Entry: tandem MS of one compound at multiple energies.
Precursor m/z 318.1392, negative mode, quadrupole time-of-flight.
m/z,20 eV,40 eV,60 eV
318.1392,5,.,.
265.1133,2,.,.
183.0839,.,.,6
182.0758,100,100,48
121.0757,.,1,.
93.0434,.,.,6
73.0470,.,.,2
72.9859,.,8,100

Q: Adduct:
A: [M-H]-
Q: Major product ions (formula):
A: 182.0758 C8H12N3S-
Q: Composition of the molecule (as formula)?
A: C15H21N5OS
Q: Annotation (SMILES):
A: N#CCCN(C(=O)Nc1nnc(C2CCCCC2)s1)C1CC1
